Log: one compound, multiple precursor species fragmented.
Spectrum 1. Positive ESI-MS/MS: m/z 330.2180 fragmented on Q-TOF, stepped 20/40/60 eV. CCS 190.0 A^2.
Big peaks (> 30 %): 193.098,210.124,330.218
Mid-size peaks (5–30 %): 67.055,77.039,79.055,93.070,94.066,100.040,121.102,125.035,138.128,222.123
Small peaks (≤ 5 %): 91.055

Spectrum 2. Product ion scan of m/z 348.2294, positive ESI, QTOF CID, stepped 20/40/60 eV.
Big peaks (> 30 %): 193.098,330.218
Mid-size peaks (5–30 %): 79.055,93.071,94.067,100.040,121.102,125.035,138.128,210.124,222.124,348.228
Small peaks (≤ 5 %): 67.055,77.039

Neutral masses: 347.2213 from 330.2180 as [M+H-H2O]+; 347.2221 from 348.2294 as [M+H]+.
What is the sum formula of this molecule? C19H29N3O3
What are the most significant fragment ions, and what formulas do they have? from the [M+H-H2O]+ precursor, 210.124 C10H16N3O2+; 193.098 C10H13N2O2+; 121.102 C9H13+; 93.070 C7H9+; 79.055 C6H7+
Structure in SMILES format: O=C(CCc1nnc(C2CCCC2)o1)N1CCC2(O)CCCCC2C1
